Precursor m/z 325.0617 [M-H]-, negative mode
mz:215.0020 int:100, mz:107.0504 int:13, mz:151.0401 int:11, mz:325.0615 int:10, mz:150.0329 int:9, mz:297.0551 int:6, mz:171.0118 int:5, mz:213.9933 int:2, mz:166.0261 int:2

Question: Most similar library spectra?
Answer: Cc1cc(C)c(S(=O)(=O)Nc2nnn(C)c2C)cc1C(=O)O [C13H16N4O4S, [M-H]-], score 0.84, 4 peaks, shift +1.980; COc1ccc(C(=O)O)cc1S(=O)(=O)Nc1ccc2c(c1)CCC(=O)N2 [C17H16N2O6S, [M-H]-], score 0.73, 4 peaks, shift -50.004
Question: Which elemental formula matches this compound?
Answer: C12H14N4O5S
Question: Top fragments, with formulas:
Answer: 215.0020 C8H7O5S-; 171.0118 C7H7O3S-; 151.0401 C8H7O3-; 107.0504 C7H7O-
Question: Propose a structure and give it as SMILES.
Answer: Cc1cc(C(=O)O)c(O)c(S(=O)(=O)Nc2nnn(C)c2C)c1
Question: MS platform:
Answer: Bruker timsTOF Pro 2
Question: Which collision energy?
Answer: 20 eV
Question: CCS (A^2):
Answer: 169.8
